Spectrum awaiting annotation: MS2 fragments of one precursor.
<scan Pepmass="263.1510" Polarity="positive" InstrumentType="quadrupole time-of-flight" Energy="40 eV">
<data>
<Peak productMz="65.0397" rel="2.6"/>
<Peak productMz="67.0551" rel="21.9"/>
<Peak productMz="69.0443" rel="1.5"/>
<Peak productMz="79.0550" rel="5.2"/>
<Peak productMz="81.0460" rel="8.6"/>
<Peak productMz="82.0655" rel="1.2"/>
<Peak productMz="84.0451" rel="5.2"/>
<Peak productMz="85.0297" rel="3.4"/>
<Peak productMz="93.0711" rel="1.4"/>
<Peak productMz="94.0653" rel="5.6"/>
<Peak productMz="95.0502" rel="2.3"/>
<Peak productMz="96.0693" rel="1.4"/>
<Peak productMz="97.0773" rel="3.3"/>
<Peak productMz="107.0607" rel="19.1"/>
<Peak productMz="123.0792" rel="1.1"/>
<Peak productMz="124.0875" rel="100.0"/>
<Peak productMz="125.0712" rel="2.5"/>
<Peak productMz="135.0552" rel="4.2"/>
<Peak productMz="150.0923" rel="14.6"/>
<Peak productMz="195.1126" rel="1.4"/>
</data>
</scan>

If [M+H]+ is correct, the neutral compound is 263.1510 - 1.0073 = 262.1437 Da.
Formula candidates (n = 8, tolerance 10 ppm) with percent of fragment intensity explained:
C10H19FN4O3 -1.5 ppm, 88%
C13H18N4O2 +2.9 ppm, 100%
C8H19ClN8 +6.1 ppm, 86%
Top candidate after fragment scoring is C13H18N4O2 at +2.9 ppm with RDBE 7.
Fragment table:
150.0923 C9H12NO+, loss of C4H7N3O
124.0875 C6H10N3+, loss of C7H9NO2
107.0607 C6H7N2+, loss of C7H12N2O2
94.0653 C6H8N+, loss of C7H11N3O2
81.0460 C4H5N2+, loss of C9H14N2O2
79.0550 C6H7+, loss of C7H12N4O2
67.0551 C5H7+, loss of C8H12N4O2
Possible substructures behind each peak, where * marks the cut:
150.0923 *CC(*)(C)NC(=O)C1CC=CC1
124.0875 *NC(*)(C)Cn1cccn1
107.0607 *C(*)(C)Cn1cccn1
81.0460 *Cn1cccn1
Identification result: 2-[(cyclopent-3-en-1-yl)formamido]-2-methyl-3-(1H-pyrazol-1-yl)propanamide (C13H18N4O2) with SMILES C1=CCC(C(=O)NC(C)(Cn2cccn2)C(N)=O)C1.
